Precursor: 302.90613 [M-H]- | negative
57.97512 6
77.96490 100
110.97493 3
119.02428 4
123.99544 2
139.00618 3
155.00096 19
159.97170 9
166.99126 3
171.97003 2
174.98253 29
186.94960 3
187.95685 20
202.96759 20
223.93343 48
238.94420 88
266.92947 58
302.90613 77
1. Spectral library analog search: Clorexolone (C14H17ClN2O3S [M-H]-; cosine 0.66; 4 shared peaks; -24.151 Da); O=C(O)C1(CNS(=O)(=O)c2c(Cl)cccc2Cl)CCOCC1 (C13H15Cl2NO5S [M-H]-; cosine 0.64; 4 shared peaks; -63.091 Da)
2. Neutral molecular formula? C6H6Cl2N2O4S2
3. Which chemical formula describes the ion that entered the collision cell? C6H5Cl2N2O4S2-
4. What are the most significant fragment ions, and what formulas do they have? 266.92947 C6H4ClN2O4S2-; 223.93343 C6H4Cl2NO2S-; 187.95685 C6H3ClNO2S-; 77.96490 NO2S-
5. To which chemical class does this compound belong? Benzene and substituted derivatives / Benzenesulfonamides
6. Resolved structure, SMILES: NS(=O)(=O)c1cc(Cl)c(Cl)c(S(N)(=O)=O)c1
7. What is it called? dichlorphenamide
8. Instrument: Orbitrap ID-X
9. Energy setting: 30% (normalized)
